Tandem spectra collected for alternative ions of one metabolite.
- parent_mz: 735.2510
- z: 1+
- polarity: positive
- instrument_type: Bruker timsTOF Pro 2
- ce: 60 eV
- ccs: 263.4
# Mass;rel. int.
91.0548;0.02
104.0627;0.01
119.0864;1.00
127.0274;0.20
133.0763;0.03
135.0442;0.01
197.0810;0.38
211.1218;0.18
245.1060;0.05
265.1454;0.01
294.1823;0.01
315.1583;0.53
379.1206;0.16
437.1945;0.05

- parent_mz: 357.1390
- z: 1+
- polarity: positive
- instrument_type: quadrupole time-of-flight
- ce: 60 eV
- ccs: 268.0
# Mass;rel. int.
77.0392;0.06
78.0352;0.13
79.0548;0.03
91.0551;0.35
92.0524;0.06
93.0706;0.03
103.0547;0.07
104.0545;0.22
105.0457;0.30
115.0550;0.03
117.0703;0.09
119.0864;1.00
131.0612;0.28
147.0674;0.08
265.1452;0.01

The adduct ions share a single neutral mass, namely 356.1309 from 735.2510 as [2M+Na]+; 356.1317 from 357.1390 as [M+H]+.
formula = C18H20N4O2S
fragments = from the [M+H]+ precursor, 147.0674 C7H7N4+, 119.0864 C9H11+, 117.0703 C9H9+, 91.0551 C7H7+, 78.0352 C5H4N+
smiles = CCn1c(-c2ccccn2)nnc1S(=O)(=O)Cc1ccc(C)c(C)c1
name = 2-{5-[(3,4-dimethylphenyl)methanesulfonyl]-4-ethyl-4H-1,2,4-triazol-3-yl}pyridine
